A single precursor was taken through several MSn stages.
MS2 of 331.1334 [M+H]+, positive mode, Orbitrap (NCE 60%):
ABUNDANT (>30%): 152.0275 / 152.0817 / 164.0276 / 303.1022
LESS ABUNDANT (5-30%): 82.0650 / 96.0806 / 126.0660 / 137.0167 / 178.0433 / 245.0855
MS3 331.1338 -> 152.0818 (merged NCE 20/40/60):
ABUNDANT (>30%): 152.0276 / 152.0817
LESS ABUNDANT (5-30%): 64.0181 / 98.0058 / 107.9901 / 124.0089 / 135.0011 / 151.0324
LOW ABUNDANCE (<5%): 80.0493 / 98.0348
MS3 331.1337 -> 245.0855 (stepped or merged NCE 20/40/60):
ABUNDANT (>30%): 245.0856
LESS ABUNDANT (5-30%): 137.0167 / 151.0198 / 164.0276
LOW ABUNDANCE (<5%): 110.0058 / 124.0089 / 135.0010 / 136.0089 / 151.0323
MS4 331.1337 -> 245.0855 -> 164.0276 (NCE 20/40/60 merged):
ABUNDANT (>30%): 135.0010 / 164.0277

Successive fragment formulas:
C15H19N6OS+ -(C8H9N3S)-> C7H10N3O+
Formula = C15H18N6OS
Smiles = CCn1c(C2CCN(c3ncnc4ccsc34)CC2)n[nH]c1=O
